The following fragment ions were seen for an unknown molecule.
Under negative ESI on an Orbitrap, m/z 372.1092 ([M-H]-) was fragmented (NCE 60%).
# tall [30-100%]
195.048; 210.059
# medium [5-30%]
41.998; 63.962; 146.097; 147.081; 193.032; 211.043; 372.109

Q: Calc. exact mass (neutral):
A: 373.1159
Q: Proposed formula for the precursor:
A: C17H20F2NO4S-
Q: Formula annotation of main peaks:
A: 210.059 C10H12NO2S-, 195.048 C10H11O2S-, 41.998 CNO-
Q: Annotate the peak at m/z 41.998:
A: CNO-
Q: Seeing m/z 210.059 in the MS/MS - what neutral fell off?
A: C7H8F2O2
Q: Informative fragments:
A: 41.998 = cyanate
Q: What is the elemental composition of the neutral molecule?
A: C17H21F2NO4S
Q: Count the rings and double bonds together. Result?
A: 7
Q: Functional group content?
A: amide; sulfonamide; benzene ring
Q: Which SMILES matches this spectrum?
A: O=C(NS(=O)(=O)c1ccc2c(c1)CCCC2)C(F)(F)C1CCOCC1
